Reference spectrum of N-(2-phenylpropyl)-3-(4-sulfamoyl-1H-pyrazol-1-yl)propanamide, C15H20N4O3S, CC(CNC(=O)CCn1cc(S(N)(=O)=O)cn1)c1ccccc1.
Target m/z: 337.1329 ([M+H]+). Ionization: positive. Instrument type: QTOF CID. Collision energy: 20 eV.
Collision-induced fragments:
mass_to_charge <- c(337.1333, 320.1069, 204.0242, 202.0288, 190.1234, 188.1081, 187.0178, 171.0228, 136.1130, 119.0865, 91.0550, 72.0446)
intensity <- c(29, 14, 3, 69, 100, 4, 5, 2, 6, 12, 6, 2)
ion <- c("C15H21N4O3S+", "C15H18N3O3S+", NA, NA, "C12H16NO+", "C12H14NO+", NA, NA, "C9H14N+", "C9H11+", "C7H7+", "C3H6NO+")
